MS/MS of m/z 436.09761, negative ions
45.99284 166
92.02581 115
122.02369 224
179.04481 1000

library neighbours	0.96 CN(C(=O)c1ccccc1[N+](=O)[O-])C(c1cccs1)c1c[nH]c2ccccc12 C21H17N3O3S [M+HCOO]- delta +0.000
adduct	[M+HCOO]-
formula	C21H17N3O3S
precursor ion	C22H18N3O5S-
smiles	CN(C(=O)c1cccc([N+](=O)[O-])c1)C(c1cccs1)c1c[nH]c2ccccc12
instrument	Orbitrap ID-X
collision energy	merged NCE 20/30/60
